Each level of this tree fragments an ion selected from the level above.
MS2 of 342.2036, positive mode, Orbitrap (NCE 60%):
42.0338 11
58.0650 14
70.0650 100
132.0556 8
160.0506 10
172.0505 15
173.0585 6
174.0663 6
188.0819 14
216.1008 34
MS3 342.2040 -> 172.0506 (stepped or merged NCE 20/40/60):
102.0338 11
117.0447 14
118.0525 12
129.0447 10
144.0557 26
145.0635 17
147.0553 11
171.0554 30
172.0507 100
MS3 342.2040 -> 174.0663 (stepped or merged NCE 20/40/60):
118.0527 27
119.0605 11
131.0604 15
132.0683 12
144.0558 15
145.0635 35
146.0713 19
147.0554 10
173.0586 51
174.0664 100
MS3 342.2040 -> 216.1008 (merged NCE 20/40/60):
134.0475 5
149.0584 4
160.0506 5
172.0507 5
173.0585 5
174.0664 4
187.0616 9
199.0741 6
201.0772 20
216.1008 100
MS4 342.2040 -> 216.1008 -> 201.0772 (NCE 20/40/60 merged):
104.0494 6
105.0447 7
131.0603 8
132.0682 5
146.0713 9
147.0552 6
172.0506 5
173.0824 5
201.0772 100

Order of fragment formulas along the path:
C17H24N7O+ -(C8H18N4)-> C9H6N3O+
C17H24N7O+ -(C8H16N4)-> C9H8N3O+
C17H24N7O+ -(C6H12N3)-> C11H12N4O+ -(CH3)-> C10H9N4O+
{"adduct": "[M+H]+", "formula": "C17H23N7O", "smiles": "CC(C)c1n[nH]c(CN2CCN(c3cccc4[nH]c(=O)[nH]c34)CC2)n1"}
